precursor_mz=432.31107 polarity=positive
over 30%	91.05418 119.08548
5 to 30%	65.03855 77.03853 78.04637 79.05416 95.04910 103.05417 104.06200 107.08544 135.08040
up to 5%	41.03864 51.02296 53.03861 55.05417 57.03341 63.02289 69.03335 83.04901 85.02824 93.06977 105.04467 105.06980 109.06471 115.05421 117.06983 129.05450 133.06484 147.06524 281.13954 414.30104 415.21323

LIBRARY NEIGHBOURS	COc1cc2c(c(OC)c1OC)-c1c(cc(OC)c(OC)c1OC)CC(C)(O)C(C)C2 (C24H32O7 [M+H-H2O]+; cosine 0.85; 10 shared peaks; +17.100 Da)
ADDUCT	[M+H-H2O]+
NEUTRAL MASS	449.3141
FORMULA	C26H43NO5
NP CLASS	Terpenoids / Steroids
SMILES	CC(CCC(=O)NCC(=O)O)C1CCC2C3CCC4CC(O)CCC4(C)C3CC(O)C12C
NAME	Glycodeoxycholic acid
REPORTED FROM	Streptomyces nigra, Caenorhabditis elegans
INSTRUMENT	Orbitrap ID-X, MSn scans merged into one pseudo-MS2
COLLISION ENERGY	stepped or merged NCE 15/20/40/60
